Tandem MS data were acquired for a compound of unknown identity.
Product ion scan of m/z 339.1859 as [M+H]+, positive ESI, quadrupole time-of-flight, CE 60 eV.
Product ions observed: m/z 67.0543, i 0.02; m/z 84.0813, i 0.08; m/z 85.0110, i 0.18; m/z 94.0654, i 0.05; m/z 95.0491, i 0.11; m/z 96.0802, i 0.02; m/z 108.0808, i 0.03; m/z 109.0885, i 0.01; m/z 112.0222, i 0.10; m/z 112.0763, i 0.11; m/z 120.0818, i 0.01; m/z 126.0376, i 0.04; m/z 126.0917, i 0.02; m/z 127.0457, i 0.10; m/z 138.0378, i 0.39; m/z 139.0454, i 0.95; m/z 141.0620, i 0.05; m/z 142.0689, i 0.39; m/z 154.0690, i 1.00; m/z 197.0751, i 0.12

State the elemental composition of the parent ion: C16H27N4O2S+. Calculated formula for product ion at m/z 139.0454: C7H9NS+. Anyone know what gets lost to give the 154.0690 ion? C8H15N3O2. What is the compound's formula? C16H26N4O2S. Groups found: amide, urea, thiazole. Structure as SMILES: CNC(=O)C1CCCC1NC(=O)NCCc1csc(C(C)C)n1.
